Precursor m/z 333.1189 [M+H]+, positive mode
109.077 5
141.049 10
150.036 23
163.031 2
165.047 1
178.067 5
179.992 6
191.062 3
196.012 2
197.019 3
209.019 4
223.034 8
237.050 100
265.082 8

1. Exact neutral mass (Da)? 332.1107
2. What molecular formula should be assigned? C16H17FN4OS
3. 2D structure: c1cn(CCCSc2nc3ccc(F)cc3c(=O)n2CC)cn1
4. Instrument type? Bruker timsTOF Pro 2
5. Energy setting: 40 eV
6. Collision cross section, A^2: 174.1
